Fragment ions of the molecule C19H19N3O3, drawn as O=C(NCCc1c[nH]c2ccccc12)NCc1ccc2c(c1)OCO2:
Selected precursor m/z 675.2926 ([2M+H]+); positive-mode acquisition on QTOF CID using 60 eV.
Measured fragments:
m/z        Abund (%)  label
================================
132.0811   2          C9H10N+
135.0444   61         C8H7O2+
144.0813   100        C10H10N+
187.0864   9          C11H11N2O+
Collision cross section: 249.9
